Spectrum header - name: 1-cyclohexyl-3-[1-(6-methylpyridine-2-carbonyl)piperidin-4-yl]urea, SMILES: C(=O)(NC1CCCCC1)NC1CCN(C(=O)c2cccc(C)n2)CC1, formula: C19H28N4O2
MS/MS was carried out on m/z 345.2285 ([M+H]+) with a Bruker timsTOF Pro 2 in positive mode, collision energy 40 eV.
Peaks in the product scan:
83.086 [5] <C6H11+> / 84.081 [31] <C5H10N+> / 92.050 [100] <C6H6N+> / 100.113 [3] <C6H14N+> / 110.060 [5] <C6H8NO+> / 120.045 [64] <C7H6NO+> / 137.071 [37] <C7H9N2O+> / 138.056 [2] <C7H8NO2+> / 149.071 [13] <C8H9N2O+> / 203.118 [42] <C12H15N2O+> / 220.145 [12] <C12H18N3O+> / 246.124 [50] <C13H16N3O2+>
CCS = 185.2
